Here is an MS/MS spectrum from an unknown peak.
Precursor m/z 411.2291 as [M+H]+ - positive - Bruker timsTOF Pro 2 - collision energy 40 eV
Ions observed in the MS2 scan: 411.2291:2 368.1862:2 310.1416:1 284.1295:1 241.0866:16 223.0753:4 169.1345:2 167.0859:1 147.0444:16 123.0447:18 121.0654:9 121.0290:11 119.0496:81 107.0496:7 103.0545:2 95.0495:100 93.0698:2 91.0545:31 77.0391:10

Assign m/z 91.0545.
C7H7+
What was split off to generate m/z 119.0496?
C16H24N2O3
Which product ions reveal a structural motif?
77.0391 = phenyl
Formula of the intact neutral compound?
C24H30N2O4
Hydrogen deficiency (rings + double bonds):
11
Suggested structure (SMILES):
C1CN(CC2CCCO2)CCN1C(=O)c1ccccc1OCCOc1ccccc1
